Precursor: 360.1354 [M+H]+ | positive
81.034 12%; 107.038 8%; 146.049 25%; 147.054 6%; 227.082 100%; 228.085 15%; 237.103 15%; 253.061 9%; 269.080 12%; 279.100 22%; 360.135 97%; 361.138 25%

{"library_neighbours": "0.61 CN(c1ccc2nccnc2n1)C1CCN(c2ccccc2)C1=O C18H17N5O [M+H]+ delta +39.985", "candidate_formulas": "C10H19F6N3O4 (+0.4 ppm), C21H17N3O3 (+3.2 ppm), C12H22N7O2PS (-3.4 ppm), C16H23FNO5P (-4.6 ppm), C21H20ClF2N (+8.0 ppm); 84 CHNOPSFCl formulas within 10 ppm", "formula": "C21H17N3O3", "smiles": "O=C(c1cc(-c2ccncc2)on1)N(Cc1ccccc1)Cc1ccco1", "instrument": "Bruker timsTOF Pro 2", "collision_energy": "20 eV", "ccs": "197.8"}
